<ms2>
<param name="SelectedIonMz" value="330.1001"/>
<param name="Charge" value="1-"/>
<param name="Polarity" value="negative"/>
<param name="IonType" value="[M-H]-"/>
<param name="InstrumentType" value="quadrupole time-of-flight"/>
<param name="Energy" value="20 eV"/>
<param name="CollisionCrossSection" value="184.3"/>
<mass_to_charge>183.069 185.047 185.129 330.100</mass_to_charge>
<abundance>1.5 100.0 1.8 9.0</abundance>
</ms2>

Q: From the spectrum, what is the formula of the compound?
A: C18H13N5O2
Q: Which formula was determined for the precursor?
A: C18H12N5O2-
Q: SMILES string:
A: c1c(NC(=O)c2cc(-c3ccccc3)no2)cccc1-c1nnc[nH]1
